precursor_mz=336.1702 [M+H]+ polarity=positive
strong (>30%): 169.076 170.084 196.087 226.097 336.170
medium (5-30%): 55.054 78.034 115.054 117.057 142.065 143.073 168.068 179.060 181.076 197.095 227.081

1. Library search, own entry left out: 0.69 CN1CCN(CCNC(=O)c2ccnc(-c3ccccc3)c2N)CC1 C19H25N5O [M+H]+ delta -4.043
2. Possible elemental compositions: C10H19F2N9O2 (-0.2 ppm), C20H21N3O2 (-1.4 ppm), C9H23F2N5O6 (+3.8 ppm), C14H27Cl2N5 (-4.3 ppm), C13H26FN5S2 (+4.6 ppm); 18 CHNOPSFCl formulas within 5 ppm
3. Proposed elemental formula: C20H21N3O2
4. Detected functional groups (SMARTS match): amide; benzene ring; pyridine
5. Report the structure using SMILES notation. Cc1c(NC(=O)C2CCCCC2)cccc1-c1nc2ncccc2o1
6. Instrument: Orbitrap ID-X, MSn scans merged into one pseudo-MS2
7. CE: merged NCE 20/40/60/75
